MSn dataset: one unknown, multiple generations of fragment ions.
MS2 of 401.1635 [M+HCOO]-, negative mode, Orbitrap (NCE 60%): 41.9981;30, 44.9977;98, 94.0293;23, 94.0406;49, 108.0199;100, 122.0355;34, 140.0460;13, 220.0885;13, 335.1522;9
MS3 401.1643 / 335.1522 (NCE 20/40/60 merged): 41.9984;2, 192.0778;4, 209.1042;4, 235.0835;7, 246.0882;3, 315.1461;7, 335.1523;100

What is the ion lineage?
C17H23F2N4O5-, minus CH3FO2 gives C16H20FN4O3-
formula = C16H22F2N4O3
smiles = O=C(Nc1ccn(CC(=O)N2CCOCC2)n1)C1CCC(F)(F)CC1
